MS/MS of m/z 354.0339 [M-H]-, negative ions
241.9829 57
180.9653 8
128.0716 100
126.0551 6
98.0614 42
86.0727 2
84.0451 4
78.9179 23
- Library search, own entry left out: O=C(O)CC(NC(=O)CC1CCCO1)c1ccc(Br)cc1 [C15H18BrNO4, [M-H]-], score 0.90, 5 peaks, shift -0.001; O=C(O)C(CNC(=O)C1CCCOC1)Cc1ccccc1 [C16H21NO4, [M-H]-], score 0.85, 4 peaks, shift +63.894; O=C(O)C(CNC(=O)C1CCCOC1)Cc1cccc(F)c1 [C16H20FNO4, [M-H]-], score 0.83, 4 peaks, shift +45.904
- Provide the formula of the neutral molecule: C15H18BrNO4
- Annotated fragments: 241.9829 C9H9BrNO2-; 180.9653 C8H6Br-; 128.0716 C6H10NO2-; 98.0614 C5H8NO-; 78.9179 Br-
- Does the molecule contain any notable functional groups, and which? carboxylic acid; amide; benzene ring; aryl bromide
- SMILES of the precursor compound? O=C(O)CC(NC(=O)CC1CCOC1)c1ccc(Br)cc1
- MS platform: Bruker timsTOF Pro 2
- Which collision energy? 40 eV
- Collision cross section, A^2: 180.6
